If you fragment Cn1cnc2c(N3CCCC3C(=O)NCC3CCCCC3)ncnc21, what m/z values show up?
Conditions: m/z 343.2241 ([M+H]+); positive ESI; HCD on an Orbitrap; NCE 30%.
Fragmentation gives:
343.2232(12)
230.1040(30)
202.1089(100)
152.1071(4)
150.1026(3)
147.0916(4)
84.0808(8)
